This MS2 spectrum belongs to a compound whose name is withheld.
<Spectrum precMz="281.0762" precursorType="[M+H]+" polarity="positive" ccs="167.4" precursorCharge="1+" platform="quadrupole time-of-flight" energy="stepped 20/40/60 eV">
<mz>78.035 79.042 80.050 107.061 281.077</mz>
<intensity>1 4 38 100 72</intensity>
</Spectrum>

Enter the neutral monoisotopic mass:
280.0682
What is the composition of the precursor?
C13H14FN2O2S+
Which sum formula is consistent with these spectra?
C13H13FN2O2S
Unsaturation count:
8
Functional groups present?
sulfonamide, benzene ring, pyridine, aryl fluoride
Which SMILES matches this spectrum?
Cc1cc(S(=O)(=O)NCc2ccncc2)ccc1F
